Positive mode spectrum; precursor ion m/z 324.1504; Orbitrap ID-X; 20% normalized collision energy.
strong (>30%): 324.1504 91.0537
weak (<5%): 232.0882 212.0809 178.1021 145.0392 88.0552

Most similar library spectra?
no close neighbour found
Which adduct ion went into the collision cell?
[M+H]+
Neutral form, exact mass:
323.1434
Composition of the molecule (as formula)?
C19H18FN3O
Hallmark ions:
91.0537 = benzyl/tropylium
Top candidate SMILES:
FC1(c2nc(-c3ccccc3)no2)CCN(Cc2ccccc2)C1
